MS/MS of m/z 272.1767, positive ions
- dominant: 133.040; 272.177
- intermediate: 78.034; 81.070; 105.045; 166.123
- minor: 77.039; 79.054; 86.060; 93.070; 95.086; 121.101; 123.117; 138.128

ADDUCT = [M+H]+
CANDIDATE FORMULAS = C8H23ClFN7 (+2.5 ppm), C16H21N3O (+3.5 ppm), C10H23F2N3O3 (-4.9 ppm); 9 CHNOPSFCl formulas within 10 ppm
FORMULA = C16H21N3O
PRECURSOR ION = C16H22N3O+
FRAGMENTS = 166.123 C10H16NO+; 138.128 C9H16N+; 133.040 C7H5N2O+; 105.045 C6H5N2+; 81.070 C6H9+; 79.054 C6H7+; 78.034 C5H4N+
GROUPS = amide; nitrile; pyrrolidine
SMILES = Cn1cc(C#N)cc1C(=O)N1CCC2(CCCCC2)C1
NAME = 5-{2-azaspiro[4.5]decane-2-carbonyl}-1-methyl-1H-pyrrole-3-carbonitrile
INSTRUMENT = Bruker timsTOF Pro 2
COLLISION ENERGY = 20/40/60 eV combined
CCS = 172.4
